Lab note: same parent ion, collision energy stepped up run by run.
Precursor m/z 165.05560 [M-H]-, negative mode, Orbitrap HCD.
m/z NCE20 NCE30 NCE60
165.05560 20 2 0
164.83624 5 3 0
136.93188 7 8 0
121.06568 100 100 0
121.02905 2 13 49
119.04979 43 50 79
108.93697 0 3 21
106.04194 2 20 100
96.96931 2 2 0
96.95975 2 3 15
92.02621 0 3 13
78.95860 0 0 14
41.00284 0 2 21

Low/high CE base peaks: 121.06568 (C8H9O-) / 106.04194 (C7H6O-).
Peak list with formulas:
121.06568 C8H9O-, 119.04979 C8H7O-, 106.04194 C7H6O-, 92.02621 C6H4O-, 41.00284 C2HO-
Provide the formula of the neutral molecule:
C9H10O3
What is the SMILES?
O=C(O)CCc1cccc(O)c1
